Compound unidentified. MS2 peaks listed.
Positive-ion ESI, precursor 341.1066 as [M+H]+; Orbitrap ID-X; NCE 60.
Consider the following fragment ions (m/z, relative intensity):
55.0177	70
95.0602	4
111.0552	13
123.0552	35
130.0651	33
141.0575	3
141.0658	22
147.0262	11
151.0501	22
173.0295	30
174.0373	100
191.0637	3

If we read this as [M+H]+, the neutral should be 341.1066 - 1.0073 = 340.0993 Da.
Searched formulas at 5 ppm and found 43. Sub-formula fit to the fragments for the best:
C17H16N4O2S -0.2 ppm, 100%
C11H15F3N4O5 -0.4 ppm, 90%
C14H17FN4O3S -3.6 ppm, 100%
Rather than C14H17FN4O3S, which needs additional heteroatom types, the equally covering C17H16N4O2S is selected (-0.2 ppm, RDBE 12).
Explained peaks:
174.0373 C10H8NS+, loss of C7H9N3O2
173.0295 C10H7NS+, loss of C7H10N3O2
151.0501 C7H7N2O2+, loss of C10H10N2S
123.0552 C6H7N2O+, loss of C11H10N2OS
111.0552 C5H7N2O+, loss of C12H10N2OS
95.0602 C5H7N2+, loss of C12H10N2O2S
55.0177 C3H3O+, loss of C14H14N4OS
The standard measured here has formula C17H16N4O2S and structure Cc1cc(=O)n(CC(=O)NCc2cccnc2-c2cccs2)cn1.
